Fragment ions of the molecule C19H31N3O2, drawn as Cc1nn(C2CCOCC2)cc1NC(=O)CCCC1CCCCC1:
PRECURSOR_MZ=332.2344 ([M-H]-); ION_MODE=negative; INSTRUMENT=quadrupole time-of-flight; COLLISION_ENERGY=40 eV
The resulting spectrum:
strong (>30%): 122.0350 332.2338
medium (5-30%): 247.1683 248.1781 248.1891
weak (<5%): 150.1037 168.1393
CCS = 193.4
